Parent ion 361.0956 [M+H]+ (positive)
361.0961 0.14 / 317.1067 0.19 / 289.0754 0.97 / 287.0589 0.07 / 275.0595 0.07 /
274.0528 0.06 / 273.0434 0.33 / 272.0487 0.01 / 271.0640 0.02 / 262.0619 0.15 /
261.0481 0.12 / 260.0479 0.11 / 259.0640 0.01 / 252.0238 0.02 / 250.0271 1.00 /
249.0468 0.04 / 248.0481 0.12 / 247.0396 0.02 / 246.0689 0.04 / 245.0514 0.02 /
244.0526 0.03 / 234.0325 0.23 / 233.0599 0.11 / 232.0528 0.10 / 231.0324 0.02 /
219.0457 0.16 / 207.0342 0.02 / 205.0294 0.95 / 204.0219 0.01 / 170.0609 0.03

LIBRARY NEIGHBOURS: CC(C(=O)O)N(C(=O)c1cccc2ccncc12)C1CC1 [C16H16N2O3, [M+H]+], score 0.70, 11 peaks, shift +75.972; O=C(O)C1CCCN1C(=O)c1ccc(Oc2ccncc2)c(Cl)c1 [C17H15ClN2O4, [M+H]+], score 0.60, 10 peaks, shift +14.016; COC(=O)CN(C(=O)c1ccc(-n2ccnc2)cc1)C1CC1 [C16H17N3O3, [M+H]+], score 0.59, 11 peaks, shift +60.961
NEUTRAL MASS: 360.0877
FORMULA: C18H17ClN2O4
FRAGMENTS: 317.1067 C17H18ClN2O2+, 289.0754 C15H14ClN2O2+, 273.0434 C14H10ClN2O2+, 260.0479 C14H11ClNO2+, 250.0271 C12H9ClNO3+, 248.0481 C13H11ClNO2+, 234.0325 C12H9ClNO2+, 232.0528 C13H11ClNO+
NEUTRAL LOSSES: CO2 (carbon dioxide) to 317.1067
SMILES: CC(C(=O)O)N(C(=O)c1ccc(Oc2ccncc2)c(Cl)c1)C1CC1
INSTRUMENT: Bruker timsTOF Pro 2
COLLISION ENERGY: 40 eV
CCS: 188.8
